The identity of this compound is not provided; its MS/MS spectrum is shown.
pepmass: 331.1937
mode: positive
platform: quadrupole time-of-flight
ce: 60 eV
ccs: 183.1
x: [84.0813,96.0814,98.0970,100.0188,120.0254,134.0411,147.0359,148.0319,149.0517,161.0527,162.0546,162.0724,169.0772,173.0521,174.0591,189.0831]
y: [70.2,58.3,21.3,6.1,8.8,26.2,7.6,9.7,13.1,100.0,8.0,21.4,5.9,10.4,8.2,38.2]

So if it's [M+H]+, the molecule itself is 331.1937 - 1.0073 = 330.1864 Da.
Considering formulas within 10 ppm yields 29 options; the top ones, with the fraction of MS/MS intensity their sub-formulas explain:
C15H24F2N4O2 -0.9 ppm, 60%
C18H23FN4O +2.5 ppm, 100%
C10H22N10O3 -3.7 ppm, 66%
C13H26N6O2S +8.0 ppm, 93%
Formula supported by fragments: C18H23FN4O, +2.5 ppm, RDBE 9.
Main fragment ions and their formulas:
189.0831 C11H10FN2+, loss of C7H14N2O
173.0521 C10H6FN2+, loss of C8H18N2O
162.0724 C10H9FN+, loss of C8H15N3O
161.0527 C9H6FN2+, loss of C9H18N2O
149.0517 C8H6FN2+, loss of C10H18N2O
134.0411 C8H5FN+, loss of C10H19N3O
98.0970 C6H12N+, loss of C12H12FN3O
96.0814 C6H10N+, loss of C12H14FN3O
84.0813 C5H10N+, loss of C13H14FN3O; tetrahydropyridinium (piperidine type)
Possible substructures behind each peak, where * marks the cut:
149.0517 *C(*)Nc1ccc(F)cc1C#N
98.0970 *CN1CCC(*)CC1
96.0814 *CN1CCC(*)CC1
84.0813 *C1CCN(*)CC1
Record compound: 5-fluoro-2-({1-[2-oxo-2-(pyrrolidin-1-yl)ethyl]piperidin-4-yl}amino)benzonitrile [C18H23FN4O] N#Cc1cc(F)ccc1NC1CCN(CC(=O)N2CCCC2)CC1
